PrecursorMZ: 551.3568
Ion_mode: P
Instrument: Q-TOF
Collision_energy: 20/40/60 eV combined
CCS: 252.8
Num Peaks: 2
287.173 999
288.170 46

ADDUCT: [2M+Na]+
FORMULA: C15H24N2O2
FRAGMENTS: 287.173 C15H24N2NaO2+
